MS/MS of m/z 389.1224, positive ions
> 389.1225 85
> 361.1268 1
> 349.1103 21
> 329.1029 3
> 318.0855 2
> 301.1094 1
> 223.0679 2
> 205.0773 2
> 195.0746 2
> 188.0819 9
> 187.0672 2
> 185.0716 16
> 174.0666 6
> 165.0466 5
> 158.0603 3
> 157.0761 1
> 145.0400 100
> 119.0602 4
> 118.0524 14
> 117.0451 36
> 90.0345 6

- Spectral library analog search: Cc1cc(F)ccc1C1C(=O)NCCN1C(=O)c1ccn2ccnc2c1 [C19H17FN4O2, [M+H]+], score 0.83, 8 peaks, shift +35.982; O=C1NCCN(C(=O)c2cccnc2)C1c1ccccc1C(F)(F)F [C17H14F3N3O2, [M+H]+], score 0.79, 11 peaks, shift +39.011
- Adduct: [M+H]+
- Top-ranked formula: C19H15F3N4O2
- PRECURSOR_FORMULA: C19H16F3N4O2+
- Which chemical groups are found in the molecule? amide, lactam, benzene ring, pyridine, piperazine, imidazole, trifluoromethyl
- Chemical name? 4-{imidazo[1,2-a]pyridine-7-carbonyl}-3-[2-(trifluoromethyl)phenyl]piperazin-2-one
- Annotation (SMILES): O=C1NCCN(C(=O)c2ccn3ccnc3c2)C1c1ccccc1C(F)(F)F
- Which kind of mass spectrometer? Bruker timsTOF Pro 2
- Collision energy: 20/40/60 eV combined
- CCS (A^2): 182.3
